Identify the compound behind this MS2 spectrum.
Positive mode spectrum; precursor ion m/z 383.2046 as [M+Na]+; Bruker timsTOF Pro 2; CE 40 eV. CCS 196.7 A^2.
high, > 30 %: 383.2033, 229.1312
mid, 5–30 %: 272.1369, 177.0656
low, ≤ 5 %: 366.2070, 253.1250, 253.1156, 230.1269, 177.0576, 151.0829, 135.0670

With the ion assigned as [M+Na]+, the free molecule has mass 383.2046 - 22.9892 = 360.2154.
Elemental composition C19H28N4O3 (-2.1 ppm, RDBE 8), picked from 32 formulas within 10 ppm.
Working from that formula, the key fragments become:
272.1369 C13H19N3NaO2+, loss of C6H9NO
253.1250 C9H18N4NaO3+, loss of C10H10
229.1312 C12H18N2NaO+, loss of C7H10N2O2
177.0656 C9H9N2O2+, loss of C10H19N2NaO
Bond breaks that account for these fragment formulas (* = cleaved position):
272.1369 *NC(=O)N(C)CC(=O)Nc1c(C)cc(C)cc1C
229.1312 *N(C)CC(=O)Nc1c(C)cc(C)cc1C
Annotation: C(=O)(NC1CCCCNC1=O)N(C)CC(=O)Nc1c(C)cc(C)cc1C, C19H28N4O3
